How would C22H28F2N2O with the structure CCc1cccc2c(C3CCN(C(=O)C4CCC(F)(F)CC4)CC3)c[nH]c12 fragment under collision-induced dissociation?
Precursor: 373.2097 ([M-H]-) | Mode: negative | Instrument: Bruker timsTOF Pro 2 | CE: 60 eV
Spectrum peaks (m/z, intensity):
Big peaks: 170.0983 [C9H13FNO-] 155.0745 [C11H9N-]
Mid-size peaks: 353.2047 [C22H26FN2O-] 281.1668 [C18H21N2O-]
Small peaks: 373.2100 [C22H27F2N2O-] 358.1862 [C21H24F2N2O-] 227.1557 [C15H19N2-]
